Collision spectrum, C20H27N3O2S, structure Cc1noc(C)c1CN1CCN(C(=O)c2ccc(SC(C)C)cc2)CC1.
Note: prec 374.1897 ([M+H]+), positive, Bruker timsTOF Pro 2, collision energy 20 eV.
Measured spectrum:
110.0611 (24%) = C6H8NO+; 137.0067 (4%) = C7H5OS+; 179.0535 (100%) = C10H11OS+; 265.1378 (78%) = C14H21N2OS+; 374.1909 (16%) = C20H28N3O2S+
